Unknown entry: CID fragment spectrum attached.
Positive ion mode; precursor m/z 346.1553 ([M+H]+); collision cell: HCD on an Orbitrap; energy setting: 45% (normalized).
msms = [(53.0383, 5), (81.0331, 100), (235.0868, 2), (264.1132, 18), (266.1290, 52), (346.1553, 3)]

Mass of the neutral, [M+H]+ basis: 346.1553 - 1.0073 = 345.1480 Da
My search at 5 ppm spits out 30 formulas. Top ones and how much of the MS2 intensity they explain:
C13H21ClFN7O 0.0 ppm, 100%
C21H19N3O2 +0.9 ppm, 100%
C13H20F5N3O2 +1.3 ppm, 100%
C11H17F2N9O2 +2.0 ppm, 100%
C13H23N5O4S +2.7 ppm, 100%
Tie-break: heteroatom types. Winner C21H19N3O2 (+0.9 ppm, RDBE 14); runner-up C13H20F5N3O2 needs more element kinds.
Working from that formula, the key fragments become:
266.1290 C16H16N3O+, loss of C5H4O
264.1132 C16H14N3O+, loss of C5H6O
81.0331 C5H5O+, loss of C16H15N3O
53.0383 C4H5+, loss of C17H15N3O2
This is N-[(FURAN-2-YL)METHYL]-2-(4-METHOXYPHENYL)-N-METHYLQUINAZOLIN-4-AMINE (C21H19N3O2): COc1ccc(-c2nc(N(C)Cc3ccco3)c3ccccc3n2)cc1
